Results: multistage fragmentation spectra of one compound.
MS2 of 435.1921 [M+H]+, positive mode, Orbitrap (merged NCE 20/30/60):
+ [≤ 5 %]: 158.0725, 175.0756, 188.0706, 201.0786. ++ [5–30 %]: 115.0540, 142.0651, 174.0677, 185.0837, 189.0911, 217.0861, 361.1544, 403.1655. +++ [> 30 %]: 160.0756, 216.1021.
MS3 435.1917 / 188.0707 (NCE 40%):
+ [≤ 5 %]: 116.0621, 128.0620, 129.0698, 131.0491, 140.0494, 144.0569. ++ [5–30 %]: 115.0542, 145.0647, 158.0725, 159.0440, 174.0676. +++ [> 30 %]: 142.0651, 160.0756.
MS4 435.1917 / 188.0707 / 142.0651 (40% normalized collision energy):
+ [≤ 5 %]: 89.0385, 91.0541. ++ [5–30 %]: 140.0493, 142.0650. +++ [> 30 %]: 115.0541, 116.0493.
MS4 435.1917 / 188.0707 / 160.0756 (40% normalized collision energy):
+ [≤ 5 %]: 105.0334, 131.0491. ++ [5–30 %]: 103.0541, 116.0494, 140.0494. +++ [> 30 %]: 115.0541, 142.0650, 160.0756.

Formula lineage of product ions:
C25H27N2O5+, minus C14H17NO3 gives C11H10NO2+, minus CH2O2 gives C10H8N+
C25H27N2O5+, minus C14H17NO3 gives C11H10NO2+, minus CO gives C10H10NO+
Q: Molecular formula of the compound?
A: C25H26N2O5
Q: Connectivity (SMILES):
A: c1(C(=O)N2CCc3cc(OC)c(OC)cc3C2CC(=O)OC)cc(C)c2ccccc2n1
